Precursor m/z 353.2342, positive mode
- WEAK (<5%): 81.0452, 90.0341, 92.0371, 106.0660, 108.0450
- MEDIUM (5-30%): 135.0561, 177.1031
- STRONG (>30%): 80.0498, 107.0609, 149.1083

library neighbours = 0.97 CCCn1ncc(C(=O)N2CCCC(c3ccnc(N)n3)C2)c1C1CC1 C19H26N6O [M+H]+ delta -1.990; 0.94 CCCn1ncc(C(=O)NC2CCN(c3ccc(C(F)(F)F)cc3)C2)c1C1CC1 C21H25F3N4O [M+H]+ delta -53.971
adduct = [M+H]+
neutral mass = 352.2263
formula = C21H28N4O
smiles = CCCn1ncc(C(=O)NCC2CCN(c3ccccc3)C2)c1C1CC1
instrument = Bruker timsTOF Pro 2
collision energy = 60 eV
ccs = 190.3
